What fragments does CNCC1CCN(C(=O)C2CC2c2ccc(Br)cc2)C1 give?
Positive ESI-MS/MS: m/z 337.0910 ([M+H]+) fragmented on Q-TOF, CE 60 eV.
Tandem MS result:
m_z: [72.0464, 84.0819, 89.0404, 115.0549, 116.0629, 144.0579]
abundance: [4, 8, 3, 76, 100, 91]
assignment: ["C3H6NO+", "C5H10N+", "C7H5+", "C9H7+", "C9H8+", "C10H8O+"]
